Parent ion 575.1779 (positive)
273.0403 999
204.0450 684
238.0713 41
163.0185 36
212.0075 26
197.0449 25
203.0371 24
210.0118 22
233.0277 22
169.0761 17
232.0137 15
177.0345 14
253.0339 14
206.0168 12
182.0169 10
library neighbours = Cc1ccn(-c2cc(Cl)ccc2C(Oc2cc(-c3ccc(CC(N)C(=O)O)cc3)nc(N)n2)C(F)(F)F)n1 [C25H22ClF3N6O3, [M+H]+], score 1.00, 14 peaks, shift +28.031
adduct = [M+H]+
candidate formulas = C18H37ClFN2O13P (+0.1 ppm), C27H26ClF3N6O3 (-0.1 ppm), C24H31N8O3PS2 (+1.4 ppm), C32H28ClF5O2 (+1.4 ppm), C25H34O13S (-2.4 ppm); 382 CHNOPSFCl formulas within 5 ppm
formula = C27H26ClF3N6O3
precursor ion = C27H27ClF3N6O3+
smiles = CCOC(=O)C(N)Cc1ccc(-c2cc(OC(c3ccc(Cl)cc3-n3ccc(C)n3)C(F)(F)F)nc(N)n2)cc1
name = Telotristat ethyl
instrument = Orbitrap ID-X
collision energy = NCE 20/30/60 merged
